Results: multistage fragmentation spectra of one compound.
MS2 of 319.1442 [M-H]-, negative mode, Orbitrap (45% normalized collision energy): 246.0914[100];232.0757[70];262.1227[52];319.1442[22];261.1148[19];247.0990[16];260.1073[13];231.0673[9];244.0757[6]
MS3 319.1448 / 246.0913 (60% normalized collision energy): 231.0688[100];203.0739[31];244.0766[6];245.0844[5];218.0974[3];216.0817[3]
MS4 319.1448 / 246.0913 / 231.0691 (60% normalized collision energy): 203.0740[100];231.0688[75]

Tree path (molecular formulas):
C20H19N2O2-, minus C3H7NO gives C17H12NO-, minus CH3 gives C16H9NO-
Question: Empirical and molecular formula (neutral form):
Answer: C20H20N2O2
Question: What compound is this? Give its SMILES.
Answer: COc1cccc(-c2[nH]c3ccccc3c2C2CCC(=O)N2C)c1
